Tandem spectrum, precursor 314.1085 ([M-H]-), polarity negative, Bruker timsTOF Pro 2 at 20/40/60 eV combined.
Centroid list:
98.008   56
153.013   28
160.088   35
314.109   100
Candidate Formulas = C15H17N5OS (+1.3 ppm), C14H19ClFN3O2 (+2.5 ppm), C17H18ClN3O (+6.1 ppm), C11H17N5O6 (-6.7 ppm), C7H13F4N9O (-6.8 ppm); 42 CHNOPSFCl formulas within 10 ppm
Formula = C15H17N5OS
Fragments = 160.088 C9H10N3-; 153.013 C6H5N2OS-; 98.008 C4H4NS-
Smiles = Cc1csc(CNC(=O)c2cc(C)nc3c2c(C)nn3C)n1
